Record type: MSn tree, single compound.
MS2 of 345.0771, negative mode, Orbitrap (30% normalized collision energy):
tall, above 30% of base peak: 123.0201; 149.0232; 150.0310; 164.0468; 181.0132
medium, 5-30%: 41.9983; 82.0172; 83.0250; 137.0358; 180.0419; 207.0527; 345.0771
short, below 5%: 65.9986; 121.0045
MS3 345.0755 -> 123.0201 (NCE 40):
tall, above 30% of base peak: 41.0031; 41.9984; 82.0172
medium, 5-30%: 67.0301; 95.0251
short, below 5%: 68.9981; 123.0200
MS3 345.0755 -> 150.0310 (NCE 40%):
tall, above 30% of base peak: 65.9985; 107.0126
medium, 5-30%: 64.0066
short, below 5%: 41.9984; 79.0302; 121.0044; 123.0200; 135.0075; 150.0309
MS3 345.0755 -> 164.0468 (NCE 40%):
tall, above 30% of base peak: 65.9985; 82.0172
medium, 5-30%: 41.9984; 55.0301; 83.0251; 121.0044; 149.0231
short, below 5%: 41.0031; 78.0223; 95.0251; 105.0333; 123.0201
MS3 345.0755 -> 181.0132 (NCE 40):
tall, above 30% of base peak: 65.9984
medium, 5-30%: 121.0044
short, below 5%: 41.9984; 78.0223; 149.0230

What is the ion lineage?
C16H14ClN4O3- -(C10H10ClNO)-> C6H4N3O2-
C16H14ClN4O3- -(C9H8ClNO)-> C7H6N3O2-
adduct	[M-H]-
formula	C16H15ClN4O3
smiles	n1(CC(=O)NCCc2ccccc2Cl)cnc2onc(C)c2c1=O
name	N-[2-(2-CHLOROPHENYL)ETHYL]-2-{3-METHYL-4-OXO-4H,5H-[1,2]OXAZOLO[5,4-D]PYRIMIDIN-5-YL}ACETAMIDE
